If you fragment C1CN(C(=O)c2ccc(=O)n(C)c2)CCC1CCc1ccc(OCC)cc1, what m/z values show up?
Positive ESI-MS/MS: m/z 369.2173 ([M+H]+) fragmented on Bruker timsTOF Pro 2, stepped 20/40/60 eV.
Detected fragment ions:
30-100%: 369.2175 [C22H29N2O3+]	136.0398 [C7H6NO2+]. 5-30%: 138.0552 [C7H8NO2+]	107.0493 [C7H7O+]	95.0129	108.0452 [C6H6NO+]	165.1028 [C9H13N2O+]. 0-5%: 135.0806 [C9H11O+]	232.1705 [C15H22NO+]	110.0598 [C6H8NO+]	109.0520 [C6H7NO+]	84.0443 [C4H6NO+]	98.0964 [C6H12N+]	80.0494 [C5H6N+].
Ion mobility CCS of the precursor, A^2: 190.3
